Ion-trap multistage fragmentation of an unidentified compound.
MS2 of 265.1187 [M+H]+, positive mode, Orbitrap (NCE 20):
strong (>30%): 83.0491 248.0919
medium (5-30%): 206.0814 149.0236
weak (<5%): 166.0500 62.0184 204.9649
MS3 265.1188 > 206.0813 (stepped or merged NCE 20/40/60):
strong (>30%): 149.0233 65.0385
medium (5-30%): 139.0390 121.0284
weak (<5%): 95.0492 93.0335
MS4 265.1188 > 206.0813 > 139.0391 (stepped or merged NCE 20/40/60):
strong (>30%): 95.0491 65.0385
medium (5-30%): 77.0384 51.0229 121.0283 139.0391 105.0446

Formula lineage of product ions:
C13H17N2O4+ -(C2H5NO)-> C11H12NO3+
- What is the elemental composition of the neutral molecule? C13H16N2O4
- Structure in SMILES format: CC(C)(CC(N)=O)NC(=O)c1ccc(C(=O)O)cc1
